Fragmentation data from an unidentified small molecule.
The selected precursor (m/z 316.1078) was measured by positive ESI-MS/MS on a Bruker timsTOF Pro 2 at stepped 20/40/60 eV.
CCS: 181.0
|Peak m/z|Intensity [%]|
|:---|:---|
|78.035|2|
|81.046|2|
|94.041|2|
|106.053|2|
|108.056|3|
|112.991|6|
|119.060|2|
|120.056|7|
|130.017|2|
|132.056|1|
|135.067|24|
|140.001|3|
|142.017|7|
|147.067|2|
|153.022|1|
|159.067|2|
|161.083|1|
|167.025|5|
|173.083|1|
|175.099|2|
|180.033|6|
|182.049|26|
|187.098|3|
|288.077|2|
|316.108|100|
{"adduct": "[M+H]+", "fragments": "182.049 C8H9ClN3+, 142.017 C5H5ClN3+, 135.067 C6H7N4+", "formula": "C14H14ClN7", "rdbe": "11", "smiles": "Clc1cnc(N2CCC(Nc3ccc4nccn4n3)C2)nc1"}
